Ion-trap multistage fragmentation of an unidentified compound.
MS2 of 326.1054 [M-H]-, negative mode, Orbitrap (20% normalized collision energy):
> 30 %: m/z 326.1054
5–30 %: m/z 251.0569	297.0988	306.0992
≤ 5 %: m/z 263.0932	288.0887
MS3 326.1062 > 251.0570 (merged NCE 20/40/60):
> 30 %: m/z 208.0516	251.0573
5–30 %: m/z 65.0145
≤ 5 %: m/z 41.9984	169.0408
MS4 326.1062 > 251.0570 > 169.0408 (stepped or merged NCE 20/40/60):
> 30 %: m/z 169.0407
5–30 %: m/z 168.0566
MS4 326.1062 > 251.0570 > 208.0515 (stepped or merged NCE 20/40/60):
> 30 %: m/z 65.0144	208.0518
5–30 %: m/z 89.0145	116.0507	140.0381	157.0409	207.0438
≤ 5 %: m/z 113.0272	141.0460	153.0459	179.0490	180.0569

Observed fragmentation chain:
C16H13FN5O2- -(C3H6FN)-> C13H7N4O2- -(CHNO)-> C12H6N3O-
{"formula": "C16H14FN5O2", "smiles": "O=C(c1[nH]nc2c(=O)[nH]cnc12)N(Cc1ccccc1F)C1CC1"}
